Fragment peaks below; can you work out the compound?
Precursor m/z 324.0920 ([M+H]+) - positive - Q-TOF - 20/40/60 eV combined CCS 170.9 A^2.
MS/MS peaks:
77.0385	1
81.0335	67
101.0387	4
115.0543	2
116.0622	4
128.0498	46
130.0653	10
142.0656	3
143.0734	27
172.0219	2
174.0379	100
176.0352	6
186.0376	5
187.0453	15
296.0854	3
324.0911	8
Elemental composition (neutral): C16H13N5OS
Structure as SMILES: c1coc(Cn2nnnc2SCc2ccc3ccccc3n2)c1
Known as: 2-[({1-[(furan-2-yl)methyl]-1H-1,2,3,4-tetrazol-5-yl}sulfanyl)methyl]quinoline
